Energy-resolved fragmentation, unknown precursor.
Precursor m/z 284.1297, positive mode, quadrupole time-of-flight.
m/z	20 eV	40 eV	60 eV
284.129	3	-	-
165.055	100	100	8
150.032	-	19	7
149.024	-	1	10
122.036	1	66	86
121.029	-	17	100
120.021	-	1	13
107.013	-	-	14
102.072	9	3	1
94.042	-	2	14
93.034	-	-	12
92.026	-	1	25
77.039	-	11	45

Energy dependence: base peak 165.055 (C9H9O3+) at low CE -> 121.029 (C7H5O2+) at high CE.
{"adduct": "[M+H]+", "fragments": "165.055 C9H9O3+; 122.036 C7H6O2+; 121.029 C7H5O2+; 120.021 C7H4O2+; 107.013 C6H3O2+; 94.042 C6H6O+; 92.026 C6H4O+; 77.039 C6H5+", "formula": "C14H18FNO4", "smiles": "COc1cccc(C(=O)N2CC(F)CC2CO)c1OC", "name": "[(2S,4S)-1-(2,3-dimethoxybenzoyl)-4-fluoropyrrolidin-2-yl]methanol"}
